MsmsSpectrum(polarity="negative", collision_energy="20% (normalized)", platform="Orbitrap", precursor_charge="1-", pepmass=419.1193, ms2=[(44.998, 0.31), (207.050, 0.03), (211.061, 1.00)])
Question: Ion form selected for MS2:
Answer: [M+HCOO]-
Question: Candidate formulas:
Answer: C16H22O10 (-0.5 ppm), C19H23N2O2PS (-1.8 ppm), C12H25Cl2FN6S (-3.1 ppm), C17H23FO6S (+3.1 ppm); 58 CHNOPSFCl formulas within 5 ppm
Question: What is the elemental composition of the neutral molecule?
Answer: C16H22O10
Question: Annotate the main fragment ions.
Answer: 211.061 C10H11O5-, 44.998 CHO2-
Question: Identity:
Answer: C16H22O10
Question: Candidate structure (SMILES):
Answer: O(C(=O)c1cc(OC)c(OC)c(OC)c1)C1OC(CO)C(O)C(O)C1O
